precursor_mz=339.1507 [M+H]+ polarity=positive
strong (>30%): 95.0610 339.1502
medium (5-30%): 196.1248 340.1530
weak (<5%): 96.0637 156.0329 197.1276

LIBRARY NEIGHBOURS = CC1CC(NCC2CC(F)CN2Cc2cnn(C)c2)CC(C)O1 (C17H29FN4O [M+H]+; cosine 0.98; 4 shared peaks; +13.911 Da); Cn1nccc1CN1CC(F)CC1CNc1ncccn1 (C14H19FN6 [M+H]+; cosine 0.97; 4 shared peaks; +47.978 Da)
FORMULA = C15H20ClFN6
FRAGMENTS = 196.1248 C10H15FN3+, 95.0610 C5H7N2+
SMILES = CN(CC1CC(F)CN1Cc1ccnn1C)c1ncc(Cl)cn1
INSTRUMENT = Bruker timsTOF Pro 2
COLLISION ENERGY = stepped 20/40/60 eV
CCS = 172.4
